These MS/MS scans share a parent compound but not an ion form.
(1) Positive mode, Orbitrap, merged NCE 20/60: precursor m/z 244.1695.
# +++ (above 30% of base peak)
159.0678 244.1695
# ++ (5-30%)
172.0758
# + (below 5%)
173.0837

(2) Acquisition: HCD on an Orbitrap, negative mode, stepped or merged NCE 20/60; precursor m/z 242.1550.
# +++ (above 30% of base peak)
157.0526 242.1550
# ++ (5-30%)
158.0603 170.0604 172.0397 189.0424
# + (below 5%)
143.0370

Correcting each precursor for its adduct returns 243.1622 from 244.1695 as [M+H]+, 243.1623 from 242.1550 as [M-H]-.
1. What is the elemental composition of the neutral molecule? C16H21NO
2. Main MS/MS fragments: from the [M+H]+ precursor, 172.0758 C11H10NO+; 159.0678 C10H9NO+
3. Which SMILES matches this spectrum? CCCCCCCc1cc(=O)c2ccccc2[nH]1
4. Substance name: 2-heptylquinolin-4(1H)-one
5. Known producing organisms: Ruta graveolens, Pseudomonas aeruginosa
